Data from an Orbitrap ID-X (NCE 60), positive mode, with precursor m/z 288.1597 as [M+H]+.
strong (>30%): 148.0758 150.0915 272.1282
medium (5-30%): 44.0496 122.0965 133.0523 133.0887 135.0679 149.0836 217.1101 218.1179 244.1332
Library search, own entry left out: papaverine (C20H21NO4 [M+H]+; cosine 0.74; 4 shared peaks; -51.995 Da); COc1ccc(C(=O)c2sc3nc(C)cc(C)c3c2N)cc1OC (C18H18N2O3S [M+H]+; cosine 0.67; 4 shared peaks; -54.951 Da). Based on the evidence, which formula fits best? C17H21NO3. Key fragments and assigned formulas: 272.1282 C16H18NO3+; 244.1332 C15H18NO2+; 150.0915 C9H12NO+; 148.0758 C9H10NO+; 44.0496 C2H6N+. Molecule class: Organoheterocyclic compounds > Pyrrolidines > Phenylpyrrolidines. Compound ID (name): D7-Mesembrenone. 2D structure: O(C)c1cc(C23CCC(=O)C=C2N(C)CC3)ccc1OC.
